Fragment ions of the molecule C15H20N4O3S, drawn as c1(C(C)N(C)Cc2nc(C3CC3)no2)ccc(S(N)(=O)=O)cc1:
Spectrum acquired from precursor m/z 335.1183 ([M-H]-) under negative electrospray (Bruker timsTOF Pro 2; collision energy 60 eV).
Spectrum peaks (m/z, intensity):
118.066 | 61
155.004 | 6
182.028 | 100
183.035 | 19
Collision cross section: 188.8
